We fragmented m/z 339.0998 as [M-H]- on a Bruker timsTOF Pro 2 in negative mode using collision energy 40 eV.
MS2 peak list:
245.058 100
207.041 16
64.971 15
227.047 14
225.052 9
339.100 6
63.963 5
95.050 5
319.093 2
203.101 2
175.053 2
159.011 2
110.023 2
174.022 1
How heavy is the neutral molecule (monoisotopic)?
340.1068
Proposed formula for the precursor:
C13H18F3N2O3S-
Note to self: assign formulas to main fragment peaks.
245.058 C7H12F3N2O2S-; 207.041 C7H9F2N2OS-; 64.971 HO2S-
Composition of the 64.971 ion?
HO2S-
From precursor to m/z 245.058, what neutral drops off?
C6H6O
What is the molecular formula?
C13H19F3N2O3S
Count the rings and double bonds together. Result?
4
Substructure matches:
tertiary amine, sulfonamide, piperidine, furan, trifluoromethyl
Best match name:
2,5-dimethyl-N-[1-(2,2,2-trifluoroethyl)piperidin-4-yl]furan-3-sulfonamide
Which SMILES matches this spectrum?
Cc1cc(S(=O)(=O)NC2CCN(CC(F)(F)F)CC2)c(C)o1
